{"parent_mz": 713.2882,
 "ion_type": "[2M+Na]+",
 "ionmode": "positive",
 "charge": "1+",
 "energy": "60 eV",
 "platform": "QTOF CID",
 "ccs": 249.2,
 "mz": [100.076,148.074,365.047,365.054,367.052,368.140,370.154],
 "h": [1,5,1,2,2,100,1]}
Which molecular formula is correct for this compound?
C18H20FN3O3
Peak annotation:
148.074 C7H11NNaO+
Best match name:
4-(3-fluorophenyl)-1-[(2R,4R)-4-methoxy-2-(3-methyl-1,2,4-oxadiazol-5-yl)pyrrolidin-1-yl]but-3-en-1-one
Putative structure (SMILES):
COC1CC(c2nc(C)no2)N(C(=O)CC=Cc2cccc(F)c2)C1
